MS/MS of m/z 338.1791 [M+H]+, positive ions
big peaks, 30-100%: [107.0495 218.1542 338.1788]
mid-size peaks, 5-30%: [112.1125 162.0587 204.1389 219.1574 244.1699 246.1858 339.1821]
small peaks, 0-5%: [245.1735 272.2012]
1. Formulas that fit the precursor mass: C18H27NO3S (+2.0 ppm), C15H26ClF2N3O (-4.2 ppm), C11H21F6N5 (+5.1 ppm), C10H23F4N5O3 (-5.6 ppm), C11H24FN7O2S (+6.5 ppm); 31 CHNOPSFCl formulas within 10 ppm
2. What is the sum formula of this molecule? C18H27NO3S
3. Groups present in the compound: sulfone; phenol; tertiary amine; benzene ring; piperidine
4. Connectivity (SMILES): O=S1(=O)CCCC1CN1CCC(CCc2ccc(O)cc2)CC1
5. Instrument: Bruker timsTOF Pro 2
6. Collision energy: 40 eV
7. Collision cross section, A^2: 187.1
